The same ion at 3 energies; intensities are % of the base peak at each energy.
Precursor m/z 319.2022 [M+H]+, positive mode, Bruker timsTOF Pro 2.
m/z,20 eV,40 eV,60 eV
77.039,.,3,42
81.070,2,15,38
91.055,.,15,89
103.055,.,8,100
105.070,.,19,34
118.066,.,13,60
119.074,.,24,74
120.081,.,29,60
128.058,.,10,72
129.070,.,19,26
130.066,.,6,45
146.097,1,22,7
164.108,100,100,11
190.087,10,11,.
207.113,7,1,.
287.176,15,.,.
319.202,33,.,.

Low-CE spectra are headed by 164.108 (C10H14NO+); high-CE spectra are headed by 103.055 (C8H7+).
Fragments	287.176 C17H23N2O2+, 190.087 C11H12NO2+, 164.108 C10H14NO+, 146.097 C10H12N+, 130.066 C9H8N+, 129.070 C10H9+, 128.058 C5H8N2O2+, 120.081 C8H10N+
Formula	C18H26N2O3
Smiles	COC1CCC(NC(=O)N2CCOC(c3ccccc3)C2)CC1
